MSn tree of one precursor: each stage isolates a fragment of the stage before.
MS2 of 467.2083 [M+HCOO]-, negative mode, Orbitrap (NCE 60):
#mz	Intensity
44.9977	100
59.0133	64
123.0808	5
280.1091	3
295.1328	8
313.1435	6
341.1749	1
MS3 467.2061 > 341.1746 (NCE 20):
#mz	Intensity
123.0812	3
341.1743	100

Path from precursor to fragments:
C24H32FO8- -(C3H7FO4)-> C21H25O4-
1. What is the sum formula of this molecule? C23H31FO6
2. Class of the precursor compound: Steroids and steroid derivatives / Pregnane steroids
3. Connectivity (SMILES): C1CC2(C)C(=CC1=O)CCC1C3CCC(O)(C(=O)COC(C)=O)C3(C)CC(O)C12F
4. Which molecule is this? Fludrocortisone acetate
